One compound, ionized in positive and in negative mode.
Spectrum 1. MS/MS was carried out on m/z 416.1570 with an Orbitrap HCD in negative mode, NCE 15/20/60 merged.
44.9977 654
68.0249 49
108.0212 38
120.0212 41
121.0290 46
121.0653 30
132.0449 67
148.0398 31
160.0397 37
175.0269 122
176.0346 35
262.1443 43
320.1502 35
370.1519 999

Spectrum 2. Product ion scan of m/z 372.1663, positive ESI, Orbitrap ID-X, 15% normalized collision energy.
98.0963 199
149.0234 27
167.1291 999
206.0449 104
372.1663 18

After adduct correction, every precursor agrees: 371.1588 from 416.1570 as [M+HCOO]-, 371.1590 from 372.1663 as [M+H]+.
formula: C18H21N5O4
fragments: from the [M+HCOO]- precursor, 370.1519 C18H20N5O4-; 132.0449 C8H6NO-; 121.0290 C7H5O2-; 68.0249 C2H2N3-; 44.9977 CHO2-
smiles: O=C(NCC(=O)N1CCC(Cn2ccnn2)CC1)c1ccc2c(c1)OCO2
